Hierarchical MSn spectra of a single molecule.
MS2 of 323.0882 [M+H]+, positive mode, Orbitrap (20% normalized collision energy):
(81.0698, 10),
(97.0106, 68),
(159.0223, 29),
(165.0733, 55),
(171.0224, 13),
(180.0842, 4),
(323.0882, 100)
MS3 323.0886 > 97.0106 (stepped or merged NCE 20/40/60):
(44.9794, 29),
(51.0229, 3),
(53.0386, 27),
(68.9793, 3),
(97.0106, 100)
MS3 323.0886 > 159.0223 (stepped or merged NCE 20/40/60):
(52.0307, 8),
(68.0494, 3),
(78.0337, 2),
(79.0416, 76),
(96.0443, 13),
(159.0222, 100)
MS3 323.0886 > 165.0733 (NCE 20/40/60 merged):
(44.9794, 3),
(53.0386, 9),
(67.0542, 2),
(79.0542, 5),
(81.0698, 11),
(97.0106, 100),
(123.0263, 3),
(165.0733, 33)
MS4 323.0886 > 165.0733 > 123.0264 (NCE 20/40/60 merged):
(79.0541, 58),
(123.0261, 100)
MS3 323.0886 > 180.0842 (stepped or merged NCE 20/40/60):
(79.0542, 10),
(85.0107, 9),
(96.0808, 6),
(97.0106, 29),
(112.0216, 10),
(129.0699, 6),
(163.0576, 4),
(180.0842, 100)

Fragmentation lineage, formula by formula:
C15H19N2O2S2+ -(C10H14N2O2S)-> C5H5S+
C15H19N2O2S2+ -(C10H12S)-> C5H7N2O2S+
C15H19N2O2S2+ -(C5H6N2O2S)-> C10H13S+ -(C3H6)-> C7H7S+
C15H19N2O2S2+ -(C5H5NO2S)-> C10H14NS+
Molecular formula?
C15H18N2O2S2
Translate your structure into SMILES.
O=S(=O)(NCC1(c2ccsc2)CCCC1)c1cccnc1
